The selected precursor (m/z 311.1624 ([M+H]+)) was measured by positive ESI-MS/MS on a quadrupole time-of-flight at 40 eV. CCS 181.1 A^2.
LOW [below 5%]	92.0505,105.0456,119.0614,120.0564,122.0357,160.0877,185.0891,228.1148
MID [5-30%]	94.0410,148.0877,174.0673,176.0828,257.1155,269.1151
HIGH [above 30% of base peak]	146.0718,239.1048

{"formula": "C16H18N6O", "smiles": "Cc1cc(C(=O)Nc2ccnn2CC2CC2)c2cnn(C)c2n1"}
